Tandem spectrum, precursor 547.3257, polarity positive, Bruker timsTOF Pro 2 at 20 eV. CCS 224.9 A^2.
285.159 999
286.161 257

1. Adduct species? [2M+Na]+
2. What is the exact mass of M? 262.1681
3. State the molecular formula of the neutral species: C15H22N2O2
